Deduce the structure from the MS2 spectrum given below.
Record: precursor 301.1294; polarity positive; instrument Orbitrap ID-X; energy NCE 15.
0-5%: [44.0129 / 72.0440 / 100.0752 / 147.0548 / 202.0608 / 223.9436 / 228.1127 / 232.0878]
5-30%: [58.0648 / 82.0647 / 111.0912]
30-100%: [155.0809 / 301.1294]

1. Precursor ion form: [M+H]+
2. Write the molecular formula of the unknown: C15H16N4O3
3. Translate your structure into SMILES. CCNC(=O)C1CN(C(=O)c2nnc(-c3ccccc3)o2)C1
4. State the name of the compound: N-ethyl-1-(5-phenyl-1,3,4-oxadiazole-2-carbonyl)azetidine-3-carboxamide
